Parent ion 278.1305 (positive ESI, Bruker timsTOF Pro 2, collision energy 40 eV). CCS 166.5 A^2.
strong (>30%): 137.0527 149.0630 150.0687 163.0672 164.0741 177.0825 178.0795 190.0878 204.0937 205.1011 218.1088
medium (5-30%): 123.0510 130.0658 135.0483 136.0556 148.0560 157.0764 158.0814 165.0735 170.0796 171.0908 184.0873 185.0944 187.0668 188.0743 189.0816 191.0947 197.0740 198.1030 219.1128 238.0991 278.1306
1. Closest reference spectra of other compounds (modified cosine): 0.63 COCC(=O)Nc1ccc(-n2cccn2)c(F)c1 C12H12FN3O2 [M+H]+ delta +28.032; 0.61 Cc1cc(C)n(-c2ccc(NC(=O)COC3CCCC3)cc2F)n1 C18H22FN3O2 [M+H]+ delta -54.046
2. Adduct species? [M+H]+
3. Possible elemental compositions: C14H16FN3O2 (+2.1 ppm), C14H19N3OS (-6.0 ppm), C9H16F5N3O (+6.7 ppm), C9H19N5O3S (+8.5 ppm); 17 CHNOPSFCl formulas within 10 ppm
4. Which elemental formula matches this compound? C14H16FN3O2
5. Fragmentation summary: 218.1088 C12H13FN3+, 204.0937 C11H11FN3+, 198.1030 C12H12N3+, 177.0825 C10H10FN2+, 136.0556 C8H7FN+
6. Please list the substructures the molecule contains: ester, methoxy, aniline nitrogen, benzene ring, pyrazole, aryl fluoride
7. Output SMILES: COC(=O)CNc1ccc(-n2nc(C)cc2C)c(F)c1
